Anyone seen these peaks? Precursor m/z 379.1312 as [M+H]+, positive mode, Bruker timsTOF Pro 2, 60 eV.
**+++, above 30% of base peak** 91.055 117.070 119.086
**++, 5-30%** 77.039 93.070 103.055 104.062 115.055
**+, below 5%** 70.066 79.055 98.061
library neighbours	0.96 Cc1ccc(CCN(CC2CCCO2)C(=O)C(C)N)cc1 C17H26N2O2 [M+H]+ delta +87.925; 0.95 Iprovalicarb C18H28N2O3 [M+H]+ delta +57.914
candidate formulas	C13H22F4N2O4S (+0.7 ppm), C12H27ClN2O7S (+3.1 ppm), C16H21F3N2O3S (+3.8 ppm), C10H22Cl2F2N8O (-5.9 ppm); 130 CHNOPSFCl formulas within 10 ppm
formula	C16H21F3N2O3S
smiles	Cc1ccc(CCN(CC(F)(F)F)C(=O)C2CCN(C)S2(=O)=O)cc1
